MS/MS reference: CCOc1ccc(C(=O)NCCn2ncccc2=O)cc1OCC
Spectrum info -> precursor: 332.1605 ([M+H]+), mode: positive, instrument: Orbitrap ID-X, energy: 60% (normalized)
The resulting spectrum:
| m/z | rel. int. |
|---|---|
| 137.0232 | 100 |
| 165.0546 | 62 |
| 193.0859 | 9 |
| 127.0387 | 3 |
| 81.0333 | 3 |
| 109.0283 | 2 |
